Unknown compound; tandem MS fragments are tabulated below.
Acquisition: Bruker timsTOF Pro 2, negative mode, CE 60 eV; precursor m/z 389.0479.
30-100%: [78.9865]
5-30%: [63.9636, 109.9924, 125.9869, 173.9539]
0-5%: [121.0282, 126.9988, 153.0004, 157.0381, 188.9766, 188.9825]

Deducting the [M-H]- adduct from the precursor gives 389.0479 + 1.0073 = 390.0552 Da.
Elemental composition C17H15ClN4O3S (-0.4 ppm, RDBE 12), picked from 225 formulas within 10 ppm.
Annotated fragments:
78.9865 CH3O2S-, loss of C16H11ClN4O
63.9636 O2S-, loss of C17H14ClN4O
Match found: C17H15ClN4O3S / Cn1cnc(-c2cccc(NC(=O)c3ccc(Cl)c(S(C)(=O)=O)c3)c2)n1
